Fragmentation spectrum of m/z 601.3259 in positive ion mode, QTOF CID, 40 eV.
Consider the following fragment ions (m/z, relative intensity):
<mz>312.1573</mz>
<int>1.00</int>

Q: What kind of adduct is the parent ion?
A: [2M+Na]+
Q: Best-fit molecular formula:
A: C17H23NO3
Q: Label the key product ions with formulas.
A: 312.1573 C17H23NNaO3+
Q: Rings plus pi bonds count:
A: 7
